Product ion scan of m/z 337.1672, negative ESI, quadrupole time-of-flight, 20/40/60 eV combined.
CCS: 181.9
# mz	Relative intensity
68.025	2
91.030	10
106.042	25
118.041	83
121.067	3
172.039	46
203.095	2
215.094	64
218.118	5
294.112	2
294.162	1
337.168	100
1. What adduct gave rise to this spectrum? [M-H]-
2. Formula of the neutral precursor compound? C19H22N4O2
3. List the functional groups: amide; methoxy; benzene ring; pyridine
4. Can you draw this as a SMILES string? COc1ccc(CC(=O)NC(c2nnc3ccccn23)C(C)C)cc1
5. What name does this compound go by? 2-(4-methoxyphenyl)-N-(2-methyl-1-{[1,2,4]triazolo[4,3-a]pyridin-3-yl}propyl)acetamide
